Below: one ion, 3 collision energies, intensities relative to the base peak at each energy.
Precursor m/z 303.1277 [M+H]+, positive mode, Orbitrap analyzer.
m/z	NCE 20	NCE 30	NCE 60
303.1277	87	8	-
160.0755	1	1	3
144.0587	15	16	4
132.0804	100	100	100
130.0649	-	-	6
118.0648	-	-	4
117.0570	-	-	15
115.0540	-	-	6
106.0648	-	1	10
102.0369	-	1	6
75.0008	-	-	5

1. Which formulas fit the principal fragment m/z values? 144.0587 C5H10N3S+, 132.0804 C9H10N+, 117.0570 C8H7N+
2. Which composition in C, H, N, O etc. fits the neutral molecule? C15H18N4OS
3. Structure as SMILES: c1ccc2c(c1)NC(=O)C(Nc1nc(CCC)ns1)CC2
